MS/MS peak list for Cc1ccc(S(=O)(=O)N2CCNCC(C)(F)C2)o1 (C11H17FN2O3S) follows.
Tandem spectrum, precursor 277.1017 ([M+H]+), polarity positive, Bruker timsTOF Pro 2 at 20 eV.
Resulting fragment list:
95.0495 (7), 111.0921 (15, C6H11N2+), 112.0997 (7, C6H12N2+), 163.0540 (8, C5H11N2O2S+), 175.0541 (100, C6H11N2O2S+), 195.0602 (51, C6H12FN2O2S+), 257.0961 (66, C11H17N2O3S+), 277.1020 (32, C11H18FN2O3S+)
Ion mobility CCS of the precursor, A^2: 159.4
